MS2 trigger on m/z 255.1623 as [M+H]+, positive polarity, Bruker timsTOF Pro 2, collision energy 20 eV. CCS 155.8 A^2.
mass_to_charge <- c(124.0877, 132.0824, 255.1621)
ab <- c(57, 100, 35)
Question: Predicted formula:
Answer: C12H19FN4O
Question: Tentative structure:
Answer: Cc1nnc(CN2CC(F)CC2CO)n1C1CC1
